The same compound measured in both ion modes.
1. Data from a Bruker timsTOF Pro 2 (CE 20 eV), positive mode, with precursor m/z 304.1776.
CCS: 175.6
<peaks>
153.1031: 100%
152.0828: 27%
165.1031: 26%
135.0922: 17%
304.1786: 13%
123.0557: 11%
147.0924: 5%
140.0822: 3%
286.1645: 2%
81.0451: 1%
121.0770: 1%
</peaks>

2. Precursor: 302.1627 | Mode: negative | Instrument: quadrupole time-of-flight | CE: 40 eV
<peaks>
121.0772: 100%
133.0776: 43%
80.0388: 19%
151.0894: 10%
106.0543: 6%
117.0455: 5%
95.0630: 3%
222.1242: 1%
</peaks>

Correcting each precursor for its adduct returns 303.1703 from 304.1776 as [M+H]+, 303.1700 from 302.1627 as [M-H]-.
formula: C15H21N5O2
fragments: from the [M+H]+ precursor, 165.1031 C9H13N2O+; 153.1031 C8H13N2O+; 152.0828 C7H10N3O+; 135.0922 C8H11N2+; 123.0557 C6H7N2O+
name: 1,3-dimethyl-N-{[(2R,3S)-2-(1H-pyrazol-5-yl)oxan-3-yl]methyl}-1H-pyrazole-5-carboxamide
smiles: N(CC1CCCOC1c1ccn[nH]1)C(=O)c1cc(C)nn1C
